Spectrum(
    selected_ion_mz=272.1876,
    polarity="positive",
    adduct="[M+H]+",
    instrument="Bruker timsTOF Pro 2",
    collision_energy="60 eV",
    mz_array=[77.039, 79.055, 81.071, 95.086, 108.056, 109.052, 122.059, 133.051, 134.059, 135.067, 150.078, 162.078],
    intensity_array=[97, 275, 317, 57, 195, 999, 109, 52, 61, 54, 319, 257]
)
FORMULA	C15H21N5
GROUPS	aniline nitrogen; piperidine; pyrimidine
SMILES	Cc1cc(N2CCCC3CCCCC32)n2ncnc2n1
